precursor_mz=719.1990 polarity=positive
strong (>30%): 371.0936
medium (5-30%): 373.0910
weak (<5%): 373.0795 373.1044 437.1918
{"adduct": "[2M+Na]+", "formula": "C19H16N4OS", "instrument": "Bruker timsTOF Pro 2", "collision_energy": "60 eV", "ccs": "266.4"}
